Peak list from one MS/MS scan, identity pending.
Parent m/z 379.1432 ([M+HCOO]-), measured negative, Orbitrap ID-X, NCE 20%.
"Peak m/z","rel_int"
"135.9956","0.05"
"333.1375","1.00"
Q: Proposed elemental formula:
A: C18H23ClN2O2
Q: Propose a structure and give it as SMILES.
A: CCC(CC)C1CC(NC(=O)c2ccc(C#N)c(Cl)c2)CCO1
